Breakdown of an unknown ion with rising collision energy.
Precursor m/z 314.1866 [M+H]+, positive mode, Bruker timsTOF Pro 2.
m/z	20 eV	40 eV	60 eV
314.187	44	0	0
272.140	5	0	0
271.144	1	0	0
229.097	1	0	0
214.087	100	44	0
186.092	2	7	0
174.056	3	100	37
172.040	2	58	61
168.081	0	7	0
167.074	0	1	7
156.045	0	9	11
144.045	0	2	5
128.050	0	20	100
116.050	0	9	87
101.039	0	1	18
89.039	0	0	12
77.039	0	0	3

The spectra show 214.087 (C13H12NO2+) as the strongest signal at low energy, with 128.050 (C9H6N+) taking its place at high energy.
FRAGMENTS	214.087 C13H12NO2+; 174.056 C10H8NO2+; 172.040 C10H6NO2+; 156.045 C10H6NO+; 128.050 C9H6N+; 116.050 C8H6N+
FORMULA	C18H23N3O2
SMILES	CCCOc1nc2ccccc2cc1C(=O)N1CCCNCC1
